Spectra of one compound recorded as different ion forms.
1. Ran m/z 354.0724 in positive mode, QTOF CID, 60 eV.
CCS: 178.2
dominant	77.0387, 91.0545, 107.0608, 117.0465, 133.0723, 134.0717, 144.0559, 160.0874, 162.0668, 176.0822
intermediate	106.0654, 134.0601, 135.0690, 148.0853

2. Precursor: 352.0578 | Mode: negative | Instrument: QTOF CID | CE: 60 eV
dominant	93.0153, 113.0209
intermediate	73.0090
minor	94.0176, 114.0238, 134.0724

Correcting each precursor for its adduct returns 353.0651 from 354.0724 as [M+H]+; 353.0651 from 352.0578 as [M-H]-.
Q: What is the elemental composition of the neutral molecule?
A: C15H13F2N3O3S
Q: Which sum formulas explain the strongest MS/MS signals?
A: from the [M-H]- precursor, 113.0209 C6H3F2-
Q: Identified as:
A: 2,5-difluoro-N-[4-methyl-3-(5-methylfuran-2-yl)-1H-pyrazol-5-yl]benzene-1-sulfonamide
Q: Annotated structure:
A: Cc1ccc(-c2n[nH]c(NS(=O)(=O)c3cc(F)ccc3F)c2C)o1
